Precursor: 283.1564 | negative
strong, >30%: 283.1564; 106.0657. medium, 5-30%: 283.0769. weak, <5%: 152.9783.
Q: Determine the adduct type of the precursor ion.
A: [M-H]-
Q: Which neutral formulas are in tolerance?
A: C16H20N4O (-0.1 ppm), C12H25FO6 (+0.6 ppm), C8H22ClFN8 (-1.1 ppm), C13H21FN4O2 (-4.1 ppm); 8 CHNOPSFCl formulas within 5 ppm
Q: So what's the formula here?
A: C16H20N4O
Q: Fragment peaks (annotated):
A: 106.0657 C7H8N-
Q: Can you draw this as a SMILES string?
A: CC(C1CC1)n1cc(NC(=O)c2cc[nH]c2C2CC2)cn1
Q: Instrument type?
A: Orbitrap ID-X
Q: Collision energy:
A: 20% (normalized)
